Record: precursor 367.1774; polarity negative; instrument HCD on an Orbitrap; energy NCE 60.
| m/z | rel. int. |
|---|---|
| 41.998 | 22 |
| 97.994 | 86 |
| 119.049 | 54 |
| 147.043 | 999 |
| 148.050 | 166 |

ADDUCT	[M-H]-
NEUTRAL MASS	368.1848
FORMULA	C20H24N4O3
RDBE	11
SMILES	CC(C)(C)NC(=O)COc1ccc(CNc2ccc3[nH]c(=O)[nH]c3c2)cc1
